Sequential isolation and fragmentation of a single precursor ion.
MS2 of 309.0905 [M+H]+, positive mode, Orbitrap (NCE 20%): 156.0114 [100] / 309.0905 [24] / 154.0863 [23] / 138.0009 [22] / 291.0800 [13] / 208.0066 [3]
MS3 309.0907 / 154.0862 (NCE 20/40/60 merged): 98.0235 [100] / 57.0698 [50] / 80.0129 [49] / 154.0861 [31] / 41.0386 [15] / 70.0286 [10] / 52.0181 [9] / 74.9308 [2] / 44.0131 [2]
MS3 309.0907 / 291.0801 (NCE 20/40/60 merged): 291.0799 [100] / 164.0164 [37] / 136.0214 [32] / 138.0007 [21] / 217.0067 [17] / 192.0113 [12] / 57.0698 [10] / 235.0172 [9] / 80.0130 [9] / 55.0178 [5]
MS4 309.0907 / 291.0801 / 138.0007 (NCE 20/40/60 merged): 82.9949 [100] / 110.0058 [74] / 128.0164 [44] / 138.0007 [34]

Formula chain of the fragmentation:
C14H17N2O4S+, minus C6H5NO2S gives C8H12NO2+
C14H17N2O4S+, minus H2O gives C14H15N2O3S+, minus C8H11NO2 gives C6H4NOS+
{"formula": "C14H16N2O4S", "smiles": "CCCCN1C(=O)CC(Sc2ncccc2C(=O)O)C1=O"}
